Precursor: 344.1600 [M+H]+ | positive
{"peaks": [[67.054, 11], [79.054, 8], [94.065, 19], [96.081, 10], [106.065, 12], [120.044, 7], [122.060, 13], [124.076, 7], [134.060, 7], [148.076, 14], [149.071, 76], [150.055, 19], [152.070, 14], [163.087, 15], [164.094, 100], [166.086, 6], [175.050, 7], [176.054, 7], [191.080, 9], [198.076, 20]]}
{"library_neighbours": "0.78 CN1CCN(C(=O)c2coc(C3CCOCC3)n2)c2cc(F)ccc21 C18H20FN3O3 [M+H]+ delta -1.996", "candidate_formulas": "C14H25F3NO3P (+0.9 ppm), C18H21N3O4 (-1.4 ppm), C18H27ClFNS (-2.8 ppm), C12H27Cl2N5O2 (-4.2 ppm), C12H26ClN3O6 (+5.0 ppm); 26 CHNOPSFCl formulas within 5 ppm", "formula": "C18H21N3O4", "rdbe": "10", "smiles": "CN1CCOc2ccc(NC(=O)c3coc(C4CCOCC4)n3)cc21", "instrument": "Orbitrap ID-X", "collision_energy": "60% (normalized)"}
